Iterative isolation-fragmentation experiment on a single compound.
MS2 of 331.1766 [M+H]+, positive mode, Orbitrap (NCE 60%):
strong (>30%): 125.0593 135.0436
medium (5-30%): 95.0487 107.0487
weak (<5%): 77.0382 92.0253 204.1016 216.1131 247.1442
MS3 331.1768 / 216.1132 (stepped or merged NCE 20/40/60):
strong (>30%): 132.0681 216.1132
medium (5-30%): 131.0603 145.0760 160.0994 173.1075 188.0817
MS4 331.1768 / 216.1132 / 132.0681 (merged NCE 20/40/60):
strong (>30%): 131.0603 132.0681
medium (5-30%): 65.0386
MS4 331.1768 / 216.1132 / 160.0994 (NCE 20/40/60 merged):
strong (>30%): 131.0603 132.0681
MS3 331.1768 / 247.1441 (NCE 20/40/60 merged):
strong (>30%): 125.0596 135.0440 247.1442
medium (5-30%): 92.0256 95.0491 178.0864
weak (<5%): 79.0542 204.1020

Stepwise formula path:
C17H23N4O3+, minus C3H4N2O gives C14H19N2O2+
Give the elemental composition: C17H22N4O3. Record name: 1-(3-methoxybenzoyl)-4-[1-(3-methyl-1,2,4-oxadiazol-5-yl)ethyl]piperazine. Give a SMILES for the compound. o1nc(C)nc1C(C)N1CCN(C(=O)c2cccc(OC)c2)CC1.
